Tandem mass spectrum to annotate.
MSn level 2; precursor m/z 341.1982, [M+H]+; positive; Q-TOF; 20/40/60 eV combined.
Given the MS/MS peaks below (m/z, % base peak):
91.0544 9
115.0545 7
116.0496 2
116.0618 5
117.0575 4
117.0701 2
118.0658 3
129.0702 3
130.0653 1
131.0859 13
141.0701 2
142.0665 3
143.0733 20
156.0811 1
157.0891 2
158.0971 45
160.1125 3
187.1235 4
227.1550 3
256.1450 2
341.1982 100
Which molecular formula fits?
C19H24N4O2
In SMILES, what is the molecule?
Cn1cc(OC2CN(Cc3ccccc3C(C)(C)C#N)CC2O)cn1
